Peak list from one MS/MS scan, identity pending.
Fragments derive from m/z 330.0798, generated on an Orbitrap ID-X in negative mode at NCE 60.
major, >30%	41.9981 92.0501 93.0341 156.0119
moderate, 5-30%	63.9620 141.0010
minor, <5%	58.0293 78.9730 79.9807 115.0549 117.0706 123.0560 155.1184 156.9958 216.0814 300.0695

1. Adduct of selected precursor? [M-H]-
2. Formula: C17H17NO4S
3. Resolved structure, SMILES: O=C(CC1OCCc2ccccc21)NS(=O)(=O)c1ccccc1
